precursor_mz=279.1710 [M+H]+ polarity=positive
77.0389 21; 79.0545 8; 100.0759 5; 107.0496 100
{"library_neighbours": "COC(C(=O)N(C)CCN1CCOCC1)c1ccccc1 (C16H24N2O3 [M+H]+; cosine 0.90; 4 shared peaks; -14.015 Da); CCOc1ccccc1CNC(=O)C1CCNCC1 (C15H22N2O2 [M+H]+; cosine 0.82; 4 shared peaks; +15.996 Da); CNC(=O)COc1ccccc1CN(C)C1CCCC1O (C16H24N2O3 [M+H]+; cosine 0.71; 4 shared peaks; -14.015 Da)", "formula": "C15H22N2O3", "fragments": "107.0496 C7H7O+, 100.0759 C5H10NO+, 79.0545 C6H7+, 77.0389 C6H5+", "rdbe": "6", "smiles": "O=C(Cc1cccc(O)c1)NCCCN1CCOCC1", "instrument": "Bruker timsTOF Pro 2", "collision_energy": "60 eV", "ccs": "164.3"}
